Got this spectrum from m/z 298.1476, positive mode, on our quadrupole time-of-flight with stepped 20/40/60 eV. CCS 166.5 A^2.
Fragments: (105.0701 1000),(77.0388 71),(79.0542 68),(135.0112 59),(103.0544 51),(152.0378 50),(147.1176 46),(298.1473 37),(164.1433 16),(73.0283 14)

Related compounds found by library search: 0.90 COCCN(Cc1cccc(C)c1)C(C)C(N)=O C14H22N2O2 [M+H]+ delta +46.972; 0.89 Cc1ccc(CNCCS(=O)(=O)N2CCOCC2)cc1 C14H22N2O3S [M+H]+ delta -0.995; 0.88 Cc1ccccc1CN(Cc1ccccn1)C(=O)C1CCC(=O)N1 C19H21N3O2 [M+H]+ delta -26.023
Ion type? [M+H]+
Exact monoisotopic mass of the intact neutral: 297.1399
Formula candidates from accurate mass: C13H17F2N5O (+0.7 ppm), C15H23NO3S (+1.5 ppm), C11H22F2N3O2P (-4.9 ppm), C12H21F2NO5 (+5.2 ppm), C11H23NO8 (-6.9 ppm); 21 CHNOPSFCl formulas within 10 ppm
Molecular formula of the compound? C15H23NO3S
Assign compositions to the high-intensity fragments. 135.0112 C4H7O3S+, 105.0701 C8H9+, 103.0544 C8H7+, 79.0542 C6H7+, 77.0388 C6H5+
Which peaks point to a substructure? 77.0388 = phenyl
Suggested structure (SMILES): c1cc(C)ccc1CC(CC)NC(=O)CCS(C)(=O)=O
